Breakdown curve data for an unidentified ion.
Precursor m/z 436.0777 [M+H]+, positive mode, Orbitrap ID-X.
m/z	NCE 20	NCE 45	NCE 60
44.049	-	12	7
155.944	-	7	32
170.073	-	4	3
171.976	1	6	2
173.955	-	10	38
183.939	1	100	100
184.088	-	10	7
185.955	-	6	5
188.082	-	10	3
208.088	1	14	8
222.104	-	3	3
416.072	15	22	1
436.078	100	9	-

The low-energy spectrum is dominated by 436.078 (C18H20BrFN5O2+), the high-energy spectrum by 183.939 (C6H3BrNO+).
1. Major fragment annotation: 416.072 C18H19BrN5O2+; 208.088 C10H11FN3O+; 184.088 C8H11FN3O+; 183.939 C6H3BrNO+; 155.944 C5H3BrN+; 44.049 C2H6N+
2. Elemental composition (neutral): C18H19BrFN5O2
3. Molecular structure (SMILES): CCc1nc(N2CC3CN(C(=O)c4cncc(Br)c4)CC3C2)[nH]c(=O)c1F
